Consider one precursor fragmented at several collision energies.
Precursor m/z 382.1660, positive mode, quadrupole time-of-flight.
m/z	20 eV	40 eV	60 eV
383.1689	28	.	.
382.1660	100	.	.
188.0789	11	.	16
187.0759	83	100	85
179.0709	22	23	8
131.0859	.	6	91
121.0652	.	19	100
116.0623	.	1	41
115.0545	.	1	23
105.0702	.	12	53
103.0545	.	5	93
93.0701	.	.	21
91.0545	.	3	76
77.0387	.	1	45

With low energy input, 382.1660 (C22H24NO5+) is the prominent product ion; with high energy input, 121.0652 (C8H9O+) is.
1. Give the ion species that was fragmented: [M+H]+
2. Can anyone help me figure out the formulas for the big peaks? 187.0759 C12H11O2+, 179.0709 C10H11O3+, 131.0859 C10H11+, 121.0652 C8H9O+, 116.0623 C9H8+, 115.0545 C9H7+, 105.0702 C8H9+, 103.0545 C8H7+
3. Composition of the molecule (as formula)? C22H23NO5
4. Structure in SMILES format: Cc1ccc(C)c2c(C)c(C(=O)NCCc3ccc(OCC(=O)O)cc3)oc12
